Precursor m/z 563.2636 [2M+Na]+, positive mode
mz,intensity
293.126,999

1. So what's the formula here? C16H18N2O2
2. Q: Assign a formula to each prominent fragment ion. 293.126 C16H18N2NaO2+
3. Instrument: Bruker timsTOF Pro 2
4. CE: 40 eV
5. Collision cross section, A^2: 235.1
